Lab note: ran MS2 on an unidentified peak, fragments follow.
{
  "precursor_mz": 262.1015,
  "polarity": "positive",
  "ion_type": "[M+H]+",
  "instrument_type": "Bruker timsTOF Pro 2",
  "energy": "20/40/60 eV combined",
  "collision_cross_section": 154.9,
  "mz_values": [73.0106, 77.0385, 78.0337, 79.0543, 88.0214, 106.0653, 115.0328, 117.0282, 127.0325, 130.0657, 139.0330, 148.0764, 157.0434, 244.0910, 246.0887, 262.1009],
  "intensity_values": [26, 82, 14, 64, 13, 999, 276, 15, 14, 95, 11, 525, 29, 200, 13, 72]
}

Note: [M+H]+ assumed; M = 262.1015 - 1.0073 = 261.0942 Da.
A 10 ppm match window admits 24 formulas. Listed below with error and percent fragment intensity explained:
C10H16FN3O2S -1.9 ppm, 86%
C13H15N3OS +2.5 ppm, 99%
C15H16ClNO +8.4 ppm, 75%
C15H13F2NO -8.8 ppm, 75%
On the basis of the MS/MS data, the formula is C13H15N3OS (+2.5 ppm; 8 rings and double bonds).
Main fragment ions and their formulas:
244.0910 C13H14N3S+, loss of water (H2O)
148.0764 C9H10NO+, loss of C4H6N2S
130.0657 C9H8N+, loss of C4H8N2OS
115.0328 C4H7N2S+, loss of C9H9NO
106.0653 C7H8N+, loss of C6H8N2OS
79.0543 C6H7+, loss of C7H9N3OS
77.0385 C6H5+, loss of C7H11N3OS; phenyl
It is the C13H15N3OS compound drawn as CC(=O)Nc1ccccc1CNc1ncc(C)s1.
